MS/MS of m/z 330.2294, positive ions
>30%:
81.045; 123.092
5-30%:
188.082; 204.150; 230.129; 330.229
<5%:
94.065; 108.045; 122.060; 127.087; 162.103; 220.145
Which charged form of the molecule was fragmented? [M+H]+. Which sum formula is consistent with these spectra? C18H27N5O. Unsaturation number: 8. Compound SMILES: CC(C)n1cc(CN2CCCN(C(=O)c3cccn3C)CC2)cn1. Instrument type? Bruker timsTOF Pro 2. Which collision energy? stepped 20/40/60 eV. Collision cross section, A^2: 180.3.
